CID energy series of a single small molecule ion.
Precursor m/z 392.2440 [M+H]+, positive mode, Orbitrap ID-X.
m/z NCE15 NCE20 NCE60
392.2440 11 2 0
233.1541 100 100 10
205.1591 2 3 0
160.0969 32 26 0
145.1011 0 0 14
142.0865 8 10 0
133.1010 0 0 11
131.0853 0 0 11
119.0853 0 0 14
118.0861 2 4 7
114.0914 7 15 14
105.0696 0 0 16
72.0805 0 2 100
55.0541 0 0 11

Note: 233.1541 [C15H21O2+] is the top peak at low CE, replaced by 72.0805 [C4H10N+] once the energy is high.
Determine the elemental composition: C22H33NO5. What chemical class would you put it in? Organoheterocyclic compounds > Naphthofurans. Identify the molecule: Purpuride. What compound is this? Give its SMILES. CC(=O)NC(C(=O)OC1CCC(C)(C)C2CCC3=C(COC3=O)C12C)C(C)C.
